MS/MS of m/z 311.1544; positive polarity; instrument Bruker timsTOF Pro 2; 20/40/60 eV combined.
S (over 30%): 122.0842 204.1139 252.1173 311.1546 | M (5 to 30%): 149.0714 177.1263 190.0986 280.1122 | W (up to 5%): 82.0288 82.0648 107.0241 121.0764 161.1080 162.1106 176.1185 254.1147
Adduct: [M+H]+
Candidate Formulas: C11H23FN4O3S (-1.2 ppm), C14H22N4O2S (+2.5 ppm), C13H26O6S (+6.8 ppm), C17H24FO2P (-8.6 ppm), C14H19FN4O3 (+9.7 ppm); 29 CHNOPSFCl formulas within 10 ppm
Formula: C14H22N4O2S
Fragments: 252.1173 C12H18N3OS+, 204.1139 C11H14N3O+, 190.0986 C10H12N3O+, 149.0714 C8H9N2O+, 122.0842 C7H10N2+
Groups: amide, thioether, imidazole
Name: (2S)-2-({5H,6H,7H,8H-imidazo[1,2-a]pyridin-3-yl}formamido)-N-methyl-4-(methylsulfanyl)butanamide
Smiles: CNC(=O)C(CCSC)NC(=O)c1cnc2n1CCCC2
